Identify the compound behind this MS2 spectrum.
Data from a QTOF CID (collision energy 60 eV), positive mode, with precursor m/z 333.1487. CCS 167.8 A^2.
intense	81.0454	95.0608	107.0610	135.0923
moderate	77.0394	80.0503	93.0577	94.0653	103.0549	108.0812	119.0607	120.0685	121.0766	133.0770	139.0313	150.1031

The [M+H]+ assignment implies a neutral mass of 333.1487 - 1.0073 = 332.1414 Da.
Accurate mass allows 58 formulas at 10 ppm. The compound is C17H21ClN4O (+3.1 ppm, 9 rings plus double bonds).
Key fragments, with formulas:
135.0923 C8H11N2+, loss of C9H11ClN2O
107.0610 C6H7N2+, loss of C11H15ClN2O
95.0608 C5H7N2+, loss of C12H15ClN2O
81.0454 C4H5N2+, loss of C13H17ClN2O
80.0503 C5H6N+, loss of C12H16ClN3O
Assign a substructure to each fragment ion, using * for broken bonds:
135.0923 *CCC(CC*)c1ccn[nH]1
81.0454 *C(*)c1ccn[nH]1
80.0503 *C1CCN(*)CC1
Compound: Cc1ccc(Cl)cc1CNC(=O)N1CCC(c2ccn[nH]2)CC1; Formula: C17H21ClN4O
